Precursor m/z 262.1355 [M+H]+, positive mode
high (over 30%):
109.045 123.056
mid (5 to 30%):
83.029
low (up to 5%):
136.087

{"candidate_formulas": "C14H16FN3O (+1.9 ppm), C11H17F2N3O2 (-2.5 ppm), C13H21ClFNO (-5.2 ppm), C9H19N5O2S (+8.7 ppm); 12 CHNOPSFCl formulas within 10 ppm", "formula": "C14H16FN3O", "smiles": "Cc1c(C(=O)N(C)Cc2ccccc2F)cnn1C", "name": "N-[(2-fluorophenyl)methyl]-N,1,5-trimethyl-1H-pyrazole-4-carboxamide", "instrument": "Bruker timsTOF Pro 2", "collision_energy": "40 eV", "ccs": "157.1"}
